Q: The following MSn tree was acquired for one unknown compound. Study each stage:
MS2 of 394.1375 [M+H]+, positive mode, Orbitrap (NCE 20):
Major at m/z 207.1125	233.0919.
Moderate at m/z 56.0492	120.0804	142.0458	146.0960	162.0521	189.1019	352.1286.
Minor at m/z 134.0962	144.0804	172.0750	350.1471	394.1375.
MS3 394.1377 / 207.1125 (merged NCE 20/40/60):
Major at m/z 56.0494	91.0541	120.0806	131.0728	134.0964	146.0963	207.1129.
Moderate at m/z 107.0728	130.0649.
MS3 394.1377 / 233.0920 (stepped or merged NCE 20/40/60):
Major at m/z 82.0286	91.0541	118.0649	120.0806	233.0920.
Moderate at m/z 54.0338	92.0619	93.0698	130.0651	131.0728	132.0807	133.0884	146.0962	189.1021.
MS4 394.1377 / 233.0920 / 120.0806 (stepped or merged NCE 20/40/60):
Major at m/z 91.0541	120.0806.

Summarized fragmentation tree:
C19H19F3N3O3+, minus C8H4F3NO gives C11H15N2O2+
C19H19F3N3O3+, minus C7H6F3N gives C12H13N2O3+, minus C4H3NO3 gives C8H10N+
{"formula": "C19H18F3N3O3", "smiles": "Cc1ccc(N2CC(CNC(=O)Nc3ccccc3C(F)(F)F)OC2=O)cc1"}
